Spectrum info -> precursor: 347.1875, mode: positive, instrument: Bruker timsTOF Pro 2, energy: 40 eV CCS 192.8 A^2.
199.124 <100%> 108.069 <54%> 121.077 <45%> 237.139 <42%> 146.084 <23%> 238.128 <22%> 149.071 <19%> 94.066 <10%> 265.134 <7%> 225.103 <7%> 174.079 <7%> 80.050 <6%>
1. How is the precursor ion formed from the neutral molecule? [M+H]+
2. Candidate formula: C21H22N4O
3. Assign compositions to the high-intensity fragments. 237.139 C16H17N2+, 199.124 C13H15N2+, 146.084 C9H10N2+, 121.077 C7H9N2+, 108.069 C6H8N2+
4. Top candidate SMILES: Cn1cc(C2CC2C(=O)Nc2cc(CCc3ccccc3)ccn2)cn1
